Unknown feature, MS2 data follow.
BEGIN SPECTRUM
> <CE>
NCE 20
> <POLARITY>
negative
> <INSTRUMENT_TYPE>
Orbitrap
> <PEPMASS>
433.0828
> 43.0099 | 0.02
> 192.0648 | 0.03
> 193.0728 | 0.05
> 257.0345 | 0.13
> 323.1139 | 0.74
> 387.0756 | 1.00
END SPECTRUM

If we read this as [M+HCOO]-, the neutral should be 433.0828 - 44.9982 = 388.0846 Da.
Considering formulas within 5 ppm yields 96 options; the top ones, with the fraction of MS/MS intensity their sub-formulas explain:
C16H14FN6O3P -0.8 ppm, 99%
C13H12F4N8S +1.1 ppm, 99%
C17H16N4O5S +1.2 ppm, 99%
C12H19F3N4O3S2 -1.2 ppm, 99%
C17H14ClFN6O2 -1.2 ppm, 99%
Spectrum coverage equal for C17H16N4O5S and C13H12F4N8S. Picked C17H16N4O5S, +1.2 ppm, RDBE 12.
The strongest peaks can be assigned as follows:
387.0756 C17H15N4O5S-, loss of formic acid from the adduct (CH2O2)
257.0345 C8H9N4O4S-, loss of C10H8O3
193.0728 C8H9N4O2-, loss of C10H8O5S
Fragments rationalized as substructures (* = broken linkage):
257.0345 *n1c(=O)n(C)c(=O)c2c1nc(S(C)(=O)=O)n2C
193.0728 *Cn1c(=O)n(C)c(=O)c2c1nc(*)n2C
The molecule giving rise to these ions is Cn1c(=O)c2c(nc(S(C)(=O)=O)n2C)n(CC#Cc2cccc(O)c2)c1=O (C17H16N4O5S).
